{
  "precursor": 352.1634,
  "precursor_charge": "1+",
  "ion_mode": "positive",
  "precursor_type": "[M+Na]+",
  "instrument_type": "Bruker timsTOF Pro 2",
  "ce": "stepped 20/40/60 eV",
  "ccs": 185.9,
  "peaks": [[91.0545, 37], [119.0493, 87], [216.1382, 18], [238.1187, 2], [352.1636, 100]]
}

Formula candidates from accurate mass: C18H23N3O3 (+0.7 ppm), C12H25F2N3O5 (-6.2 ppm), C9H28N7O2PS (-6.4 ppm); 35 CHNOPSFCl formulas within 10 ppm. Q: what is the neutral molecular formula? C18H23N3O3. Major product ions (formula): 216.1382 C14H18NO+, 119.0493 C8H7O+, 91.0545 C7H7+. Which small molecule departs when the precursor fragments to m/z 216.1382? C4H5N2NaO2. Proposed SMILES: COCc1nc(C2CCCCCN2C(=O)c2cccc(C)c2)no1. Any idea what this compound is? 2-[5-(methoxymethyl)-1,2,4-oxadiazol-3-yl]-1-(3-methylbenzoyl)azepane.
